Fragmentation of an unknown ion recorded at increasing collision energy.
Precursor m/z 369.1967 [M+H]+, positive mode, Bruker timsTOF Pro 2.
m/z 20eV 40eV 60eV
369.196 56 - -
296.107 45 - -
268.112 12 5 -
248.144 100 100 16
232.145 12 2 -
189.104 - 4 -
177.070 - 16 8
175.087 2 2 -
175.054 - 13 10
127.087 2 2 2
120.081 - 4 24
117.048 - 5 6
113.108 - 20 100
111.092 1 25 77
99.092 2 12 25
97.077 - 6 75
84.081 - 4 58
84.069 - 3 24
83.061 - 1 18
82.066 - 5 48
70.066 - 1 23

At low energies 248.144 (C10H22N3O2S+) dominates the spectrum; 113.108 (C6H13N2+) does so at high energies.
{"fragments": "296.107 C13H18N3O3S+, 268.112 C12H18N3O2S+, 248.144 C10H22N3O2S+, 232.145 C13H18N3O+, 120.081 C8H10N+, 113.108 C6H13N2+, 111.092 C6H11N2+, 99.092 C5H11N2+", "formula": "C17H28N4O3S", "smiles": "C1CN(S(=O)(=O)N(CC)CC)CCN1C(C)C(=O)Nc1ccccc1"}
